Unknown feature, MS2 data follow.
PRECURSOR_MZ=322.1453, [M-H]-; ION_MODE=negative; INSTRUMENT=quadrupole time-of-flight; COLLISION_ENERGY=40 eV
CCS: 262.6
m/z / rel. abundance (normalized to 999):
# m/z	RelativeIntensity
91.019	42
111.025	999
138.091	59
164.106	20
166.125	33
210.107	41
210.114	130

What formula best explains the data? C17H22FNO4. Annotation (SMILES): C(=O)(CCOc1ccc(F)cc1)N1CCCC(CCC(=O)O)C1.
